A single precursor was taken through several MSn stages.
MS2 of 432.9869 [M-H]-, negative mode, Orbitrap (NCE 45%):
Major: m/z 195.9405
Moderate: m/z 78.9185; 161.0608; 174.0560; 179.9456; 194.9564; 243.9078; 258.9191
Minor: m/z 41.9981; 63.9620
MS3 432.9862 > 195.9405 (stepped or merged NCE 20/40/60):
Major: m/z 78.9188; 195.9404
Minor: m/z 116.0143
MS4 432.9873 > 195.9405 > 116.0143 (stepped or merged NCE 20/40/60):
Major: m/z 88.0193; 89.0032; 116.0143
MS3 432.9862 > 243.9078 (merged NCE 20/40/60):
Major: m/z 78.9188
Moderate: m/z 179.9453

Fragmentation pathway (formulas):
C18H14BrN2O4S- -(C11H11NO2)-> C7H3BrNO2S-
formula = C18H15BrN2O4S
smiles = c1ccc(OC)cc1C1(C(=O)NS(=O)(=O)c2cc(Br)cc(C#N)c2)CC1
